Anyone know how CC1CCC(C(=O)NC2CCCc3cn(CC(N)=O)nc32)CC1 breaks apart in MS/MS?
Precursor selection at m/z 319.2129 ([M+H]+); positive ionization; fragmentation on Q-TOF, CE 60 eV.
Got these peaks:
Masse 77.039, Int. 154 C6H5+ | Masse 79.055, Int. 262 C6H7+ | Masse 93.059, Int. 27 C6H7N+
Masse 94.066, Int. 68 C6H8N+ | Masse 103.055, Int. 36 | Masse 104.050, Int. 47 C7H6N+
Masse 105.058, Int. 22 C7H7N+ | Masse 106.066, Int. 273 C7H8N+ | Masse 118.053, Int. 107 C7H6N2+
Masse 119.061, Int. 53 C7H7N2+ | Masse 121.077, Int. 387 C7H9N2+ | Masse 131.061, Int. 155 C8H7N2+
Masse 133.077, Int. 999 C8H9N2+ | Masse 150.103, Int. 49 C8H12N3+ | Masse 178.098, Int. 98 C9H12N3O+
CCS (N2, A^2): 182.0
